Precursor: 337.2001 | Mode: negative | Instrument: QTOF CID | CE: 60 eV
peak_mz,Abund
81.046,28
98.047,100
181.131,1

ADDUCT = [M+HCOO]-
CANDIDATE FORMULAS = C11H25FN6O2 (-1.4 ppm), C14H24N6O (+2.5 ppm), C19H26F2 (+5.6 ppm), C18H28O3 (-6.7 ppm), C11H28N6OS (-9.0 ppm); 12 CHNOPSFCl formulas within 10 ppm
FORMULA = C14H24N6O
PRECURSOR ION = C15H25N6O3-
FRAGMENTS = 98.047 C2H4N5-
SMILES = n1nc(CNC(=O)NCC2(CC)CCCC2)n(C2CC2)n1
